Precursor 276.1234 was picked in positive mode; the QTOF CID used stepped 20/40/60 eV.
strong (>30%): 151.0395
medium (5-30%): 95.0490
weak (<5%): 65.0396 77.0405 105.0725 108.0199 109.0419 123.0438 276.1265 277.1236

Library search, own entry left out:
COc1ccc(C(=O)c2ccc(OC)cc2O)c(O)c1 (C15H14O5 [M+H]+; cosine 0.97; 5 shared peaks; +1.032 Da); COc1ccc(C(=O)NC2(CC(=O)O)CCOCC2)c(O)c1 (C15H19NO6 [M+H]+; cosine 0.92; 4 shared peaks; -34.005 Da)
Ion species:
[M+H-H2O]+
Predicted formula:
C15H19NO5
What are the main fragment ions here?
151.0395 C8H7O3+; 123.0438 C7H7O2+; 95.0490 C6H7O+
Which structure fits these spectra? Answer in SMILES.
COc1ccc(C(=O)N(CC(C)C(=O)O)C2CC2)c(O)c1
